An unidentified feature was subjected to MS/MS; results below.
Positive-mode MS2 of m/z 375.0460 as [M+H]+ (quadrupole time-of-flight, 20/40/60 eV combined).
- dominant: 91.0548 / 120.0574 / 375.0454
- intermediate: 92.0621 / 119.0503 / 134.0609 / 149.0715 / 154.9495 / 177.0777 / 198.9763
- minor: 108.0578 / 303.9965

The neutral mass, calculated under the [M+H]+ assumption, is 375.0460 - 1.0073 = 374.0387 Da.
The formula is C16H15BrN4O2 (+2.4 ppm, RDBE 11).
Annotated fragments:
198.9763 C8H8BrO+, loss of C8H8N4O
177.0777 C8H9N4O+, loss of C8H7BrO
154.9495 C6H4Br+, loss of C10H12N4O2
92.0621 C7H8+, loss of C9H8BrN4O2
91.0548 C7H7+, loss of C9H9BrN4O2
Matched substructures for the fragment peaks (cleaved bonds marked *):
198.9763 *CCOc1cccc(Br)c1
177.0777 *n1nnc(-c2cccc(OC)c2)n1
154.9495 *c1cccc(Br)c1
The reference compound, c1cc(OC)cc(-c2nnn(CCOc3cccc(Br)c3)n2)c1, has the formula C16H15BrN4O2.
